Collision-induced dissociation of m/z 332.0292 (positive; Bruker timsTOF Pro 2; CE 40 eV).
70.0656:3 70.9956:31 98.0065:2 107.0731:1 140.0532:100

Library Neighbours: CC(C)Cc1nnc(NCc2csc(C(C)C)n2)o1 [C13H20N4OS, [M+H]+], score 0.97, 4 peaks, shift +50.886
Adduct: [M+H]+
Neutral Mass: 331.0216
Formula: C12H14ClN3O2S2
Fragments: 140.0532 C7H10NS+
Smiles: CC(C)c1nc(CNS(=O)(=O)c2cncc(Cl)c2)cs1
